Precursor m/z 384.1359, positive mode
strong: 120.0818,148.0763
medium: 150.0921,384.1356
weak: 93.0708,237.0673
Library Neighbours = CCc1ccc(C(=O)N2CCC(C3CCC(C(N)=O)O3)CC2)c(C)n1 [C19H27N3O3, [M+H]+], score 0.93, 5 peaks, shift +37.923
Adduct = [M+H]+
Formula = C18H20F3N3OS
Smiles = CCc1ccc(C(=O)N2CCCC(c3nc(C(F)(F)F)cs3)C2)c(C)n1
Instrument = Bruker timsTOF Pro 2
Collision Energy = 40 eV
Ccs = 179.5
